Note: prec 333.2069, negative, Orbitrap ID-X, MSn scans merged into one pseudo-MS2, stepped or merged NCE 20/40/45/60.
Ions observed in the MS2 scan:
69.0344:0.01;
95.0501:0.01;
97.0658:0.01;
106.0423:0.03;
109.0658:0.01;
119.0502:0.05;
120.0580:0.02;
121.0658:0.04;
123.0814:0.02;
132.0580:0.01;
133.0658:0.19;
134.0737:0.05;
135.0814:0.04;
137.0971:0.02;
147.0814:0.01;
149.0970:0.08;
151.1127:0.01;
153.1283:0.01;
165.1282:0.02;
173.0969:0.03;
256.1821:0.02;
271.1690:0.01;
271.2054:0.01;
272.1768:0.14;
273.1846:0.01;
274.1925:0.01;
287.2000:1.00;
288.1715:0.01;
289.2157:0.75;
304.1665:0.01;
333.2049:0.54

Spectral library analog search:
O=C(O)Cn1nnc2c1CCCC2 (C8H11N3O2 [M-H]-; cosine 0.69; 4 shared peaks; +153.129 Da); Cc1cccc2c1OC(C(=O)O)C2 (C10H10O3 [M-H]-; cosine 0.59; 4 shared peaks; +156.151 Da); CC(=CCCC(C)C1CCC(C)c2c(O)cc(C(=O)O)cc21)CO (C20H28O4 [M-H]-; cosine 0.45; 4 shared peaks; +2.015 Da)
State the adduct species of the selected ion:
[M-H]-
What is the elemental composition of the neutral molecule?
C20H30O4
Compound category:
Organoheterocyclic compounds / Naphthofurans
Give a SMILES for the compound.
C1(O)CCC(C)(C)C2CCC3C(C)C4=CC(=O)OC4(O)CC3C12C
